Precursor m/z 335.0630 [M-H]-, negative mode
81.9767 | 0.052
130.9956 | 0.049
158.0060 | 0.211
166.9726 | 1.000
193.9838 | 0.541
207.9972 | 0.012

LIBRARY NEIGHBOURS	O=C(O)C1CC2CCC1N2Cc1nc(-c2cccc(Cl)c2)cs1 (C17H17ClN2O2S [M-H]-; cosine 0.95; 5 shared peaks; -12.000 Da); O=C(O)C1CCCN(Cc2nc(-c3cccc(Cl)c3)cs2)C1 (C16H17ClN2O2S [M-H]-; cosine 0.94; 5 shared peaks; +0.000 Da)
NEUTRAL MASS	336.0699
FORMULA	C16H17ClN2O2S
PRECURSOR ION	C16H16ClN2O2S-
FRAGMENTS	193.9838 C9H5ClNS-, 158.0060 C9H4NS-, 81.9767 C3NS-
GROUPS	carboxylic acid; tertiary amine; benzene ring; piperidine; thiazole; aryl chloride
SMILES	O=C(O)C1CCN(Cc2nc(-c3cccc(Cl)c3)cs2)CC1
INSTRUMENT	Bruker timsTOF Pro 2
COLLISION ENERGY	60 eV
CCS	193.3
